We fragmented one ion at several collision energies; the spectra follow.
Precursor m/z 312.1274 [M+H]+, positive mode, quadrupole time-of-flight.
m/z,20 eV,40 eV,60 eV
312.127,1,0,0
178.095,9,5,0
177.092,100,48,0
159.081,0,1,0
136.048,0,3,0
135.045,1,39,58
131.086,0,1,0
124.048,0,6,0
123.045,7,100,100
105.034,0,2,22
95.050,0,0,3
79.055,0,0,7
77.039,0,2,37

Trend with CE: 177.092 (C11H13O2+) dominant early, 123.045 (C7H7O2+) dominant late.
Question: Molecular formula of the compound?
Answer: C15H21NO4S
Question: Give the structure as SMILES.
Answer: C1CCOc2ccc(CN3CC(S(C)(=O)=O)C3)cc2OC1
